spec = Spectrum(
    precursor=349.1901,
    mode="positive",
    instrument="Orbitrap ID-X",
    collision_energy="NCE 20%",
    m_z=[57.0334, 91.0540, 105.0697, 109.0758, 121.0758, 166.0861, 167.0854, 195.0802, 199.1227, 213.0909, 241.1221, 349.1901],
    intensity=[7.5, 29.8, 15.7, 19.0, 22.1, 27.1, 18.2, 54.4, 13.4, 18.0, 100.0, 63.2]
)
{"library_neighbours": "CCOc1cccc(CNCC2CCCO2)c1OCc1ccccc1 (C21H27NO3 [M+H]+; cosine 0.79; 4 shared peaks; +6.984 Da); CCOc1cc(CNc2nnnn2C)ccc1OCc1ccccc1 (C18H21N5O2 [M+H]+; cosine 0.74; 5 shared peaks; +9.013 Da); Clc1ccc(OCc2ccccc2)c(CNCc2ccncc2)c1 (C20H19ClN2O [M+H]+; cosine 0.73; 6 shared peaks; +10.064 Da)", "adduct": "[M+H]+", "candidate_formulas": "C15H21FN8O (+1.7 ppm), C22H24N2O2 (-2.7 ppm), C14H26ClFN6O (-3.6 ppm); 20 CHNOPSFCl formulas within 5 ppm", "formula": "C22H24N2O2", "rdbe": "12", "smiles": "CCOc1cccc(CNCc2ccccn2)c1OCc1ccccc1"}
